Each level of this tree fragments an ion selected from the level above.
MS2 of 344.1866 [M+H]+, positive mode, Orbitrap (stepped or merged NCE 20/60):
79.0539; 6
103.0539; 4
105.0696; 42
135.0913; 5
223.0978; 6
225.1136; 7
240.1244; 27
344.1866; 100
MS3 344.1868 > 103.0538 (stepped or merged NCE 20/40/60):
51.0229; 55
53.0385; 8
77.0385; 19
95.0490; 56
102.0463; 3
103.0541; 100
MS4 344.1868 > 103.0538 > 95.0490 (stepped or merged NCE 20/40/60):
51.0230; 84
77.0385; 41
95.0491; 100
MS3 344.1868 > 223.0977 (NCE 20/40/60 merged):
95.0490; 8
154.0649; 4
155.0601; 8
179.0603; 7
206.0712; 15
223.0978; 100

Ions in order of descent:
C21H22N5+ -(C13H15N5)-> C8H7+
C21H22N5+ -(C8H11N)-> C13H11N4+
Formula	C21H21N5
Smiles	Cc1nnc(NCCc2ccccc2)c2nn(-c3ccccc3)c(C)c12
